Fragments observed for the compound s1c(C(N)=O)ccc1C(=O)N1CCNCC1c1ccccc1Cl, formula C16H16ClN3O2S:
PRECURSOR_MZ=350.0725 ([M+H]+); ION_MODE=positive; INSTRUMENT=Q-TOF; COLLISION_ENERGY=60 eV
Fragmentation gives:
82.995 12 C4H3S+
110.991 100 C5H3OS+
153.996 48 C6H4NO2S+
197.039 3
